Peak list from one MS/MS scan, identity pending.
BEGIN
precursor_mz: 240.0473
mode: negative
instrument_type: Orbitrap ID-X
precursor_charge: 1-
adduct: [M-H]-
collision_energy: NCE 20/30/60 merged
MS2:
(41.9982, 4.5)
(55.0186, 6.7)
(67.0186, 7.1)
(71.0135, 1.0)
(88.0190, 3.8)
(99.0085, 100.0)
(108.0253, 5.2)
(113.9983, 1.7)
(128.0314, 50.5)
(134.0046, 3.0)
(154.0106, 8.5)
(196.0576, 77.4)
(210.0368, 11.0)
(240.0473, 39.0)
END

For [M-H]- the neutral molecule weighs 240.0473 + 1.0073 = 241.0546.
At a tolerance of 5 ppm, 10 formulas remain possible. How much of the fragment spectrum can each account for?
C9H11F4NS -1.1 ppm, 56%
C11H9F2NO3 -2.0 ppm, 99%
C8H16ClNO3S +2.6 ppm, 43%
C7H16NO4PS +3.4 ppm, 43%
C6H15N3O3S2 -3.8 ppm, 74%
Best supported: C11H9F2NO3, mass error -2.0 ppm, RDBE 7.
What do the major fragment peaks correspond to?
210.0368 C10H6F2NO2-, loss of formaldehyde (CH2O)
196.0576 C10H8F2NO-, loss of carbon dioxide (CO2)
154.0106 C7H2F2NO-, loss of C4H6O2
128.0314 C6H4F2N-, loss of C5H4O3
108.0253 C6H3FN-, loss of C5H5FO3
99.0085 C4H3O3-, loss of C7H5F2N
67.0186 C4H3O-, loss of C7H5F2NO2
55.0186 C3H3O-, loss of C8H5F2NO2
41.9982 CNO-, loss of C10H8F2O2; cyanate
Annotation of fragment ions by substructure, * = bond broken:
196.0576 *C1CC(=O)N(c2cc(F)cc(F)c2)C1
154.0106 *C(=O)N(*)c1cc(F)cc(F)c1
128.0314 *N(*)c1cc(F)cc(F)c1
99.0085 *C(=O)CC(*)C(=O)O
Best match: O=C(O)C1CC(=O)N(c2cc(F)cc(F)c2)C1 [C11H9F2NO3]
Isomers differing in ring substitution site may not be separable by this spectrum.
